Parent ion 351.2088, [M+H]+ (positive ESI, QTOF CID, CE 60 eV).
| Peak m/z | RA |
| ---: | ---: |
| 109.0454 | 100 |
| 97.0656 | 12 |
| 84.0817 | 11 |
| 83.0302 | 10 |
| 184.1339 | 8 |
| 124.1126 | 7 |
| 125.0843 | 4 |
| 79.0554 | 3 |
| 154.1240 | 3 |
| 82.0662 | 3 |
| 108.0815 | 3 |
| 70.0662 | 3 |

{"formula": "C19H27FN2O3", "smiles": "CC1CN(CC(=O)N(C)Cc2ccc(F)cc2)CC2(CCOCC2)O1", "name": "N-[(4-fluorophenyl)methyl]-N-methyl-2-{2-methyl-1,9-dioxa-4-azaspiro[5.5]undecan-4-yl}acetamide"}
